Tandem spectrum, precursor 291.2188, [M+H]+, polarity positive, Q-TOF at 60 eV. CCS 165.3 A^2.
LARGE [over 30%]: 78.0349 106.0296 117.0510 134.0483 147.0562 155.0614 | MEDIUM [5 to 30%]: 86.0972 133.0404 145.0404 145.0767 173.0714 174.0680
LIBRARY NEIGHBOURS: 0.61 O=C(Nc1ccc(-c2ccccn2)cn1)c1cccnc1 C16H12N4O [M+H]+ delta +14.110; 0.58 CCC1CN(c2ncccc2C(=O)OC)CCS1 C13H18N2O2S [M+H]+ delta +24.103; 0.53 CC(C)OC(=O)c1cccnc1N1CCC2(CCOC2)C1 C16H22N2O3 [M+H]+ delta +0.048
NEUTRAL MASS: 290.2107
CANDIDATE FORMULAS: C16H26N4O (+3.0 ppm), C15H31ClN2O (-3.3 ppm), C9H23FN10 (+8.3 ppm); 8 CHNOPSFCl formulas within 10 ppm
FORMULA: C16H26N4O
FRAGMENTS: 155.0614 C10H7N2+; 147.0562 C8H7N2O+; 134.0483 C7H6N2O+; 106.0296 C6H4NO+; 78.0349 C5H4N+
SMILES: CCN(CC)C1CCN(c2ncccc2C(=O)N(C)C)C1
